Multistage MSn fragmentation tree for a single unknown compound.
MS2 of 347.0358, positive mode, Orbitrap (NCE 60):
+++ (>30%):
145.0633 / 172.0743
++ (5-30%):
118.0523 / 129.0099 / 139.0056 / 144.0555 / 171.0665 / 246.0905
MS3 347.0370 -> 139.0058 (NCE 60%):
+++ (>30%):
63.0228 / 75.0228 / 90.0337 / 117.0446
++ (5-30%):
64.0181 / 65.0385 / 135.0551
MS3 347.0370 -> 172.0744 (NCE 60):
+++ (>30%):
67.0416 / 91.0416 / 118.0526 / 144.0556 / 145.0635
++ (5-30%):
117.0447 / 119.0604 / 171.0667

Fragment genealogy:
C15H12ClN4O2S+ -(C6H4ClO2S)-> C9H8N4+
Ionized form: [M+H]+
So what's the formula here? C15H11ClN4O2S
What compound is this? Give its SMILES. O=S(=O)(Nc1ccc(-c2cncnc2)cn1)c1cccc(Cl)c1
